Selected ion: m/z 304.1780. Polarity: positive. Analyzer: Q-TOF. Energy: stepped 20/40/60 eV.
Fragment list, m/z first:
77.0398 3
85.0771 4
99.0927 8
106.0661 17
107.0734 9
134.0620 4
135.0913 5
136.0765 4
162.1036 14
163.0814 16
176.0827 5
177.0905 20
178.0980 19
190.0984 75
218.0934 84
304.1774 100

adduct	[M+H]+
formula	C15H21N5O2
smiles	Cc1cc(C)c2c(OCC(=O)N3CCNCC3)nn(C)c2n1
